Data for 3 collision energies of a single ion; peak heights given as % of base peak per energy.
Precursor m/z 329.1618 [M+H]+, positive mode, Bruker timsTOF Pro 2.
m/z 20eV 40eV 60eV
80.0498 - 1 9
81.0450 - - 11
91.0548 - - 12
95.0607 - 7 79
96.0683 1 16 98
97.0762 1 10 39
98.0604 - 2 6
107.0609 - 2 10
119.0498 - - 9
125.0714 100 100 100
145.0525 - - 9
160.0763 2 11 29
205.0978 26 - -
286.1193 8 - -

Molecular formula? C17H20N4O3. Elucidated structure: CN1CC(C(=O)NC(CO)c2cnn(C)c2)c2ccccc2C1=O.
